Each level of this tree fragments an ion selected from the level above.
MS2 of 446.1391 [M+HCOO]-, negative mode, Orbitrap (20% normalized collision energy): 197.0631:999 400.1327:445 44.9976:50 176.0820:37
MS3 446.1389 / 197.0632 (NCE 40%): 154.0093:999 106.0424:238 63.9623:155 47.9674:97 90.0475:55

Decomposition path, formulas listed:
C21H24N3O6S-, minus C11H11N3O4 gives C10H13O2S-
formula	C20H23N3O4S
smiles	CC(C)S(=O)(=O)c1ccc(CC(=O)NCc2ccc(-c3ccnn3C)o2)cc1
